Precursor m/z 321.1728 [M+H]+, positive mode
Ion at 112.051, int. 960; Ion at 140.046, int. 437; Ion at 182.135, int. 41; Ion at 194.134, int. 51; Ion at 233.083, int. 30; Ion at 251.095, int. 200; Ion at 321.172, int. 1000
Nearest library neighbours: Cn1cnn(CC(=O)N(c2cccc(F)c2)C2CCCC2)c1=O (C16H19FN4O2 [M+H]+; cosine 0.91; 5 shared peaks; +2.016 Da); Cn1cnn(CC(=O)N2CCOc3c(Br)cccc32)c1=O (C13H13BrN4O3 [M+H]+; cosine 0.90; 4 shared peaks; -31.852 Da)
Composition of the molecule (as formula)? C16H21FN4O2
Suggested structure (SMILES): Cn1cnn(CC(=O)N(CC(C)(C)C)c2ccc(F)cc2)c1=O
Instrument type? Bruker timsTOF Pro 2
Energy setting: 20 eV
Collision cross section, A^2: 172.9
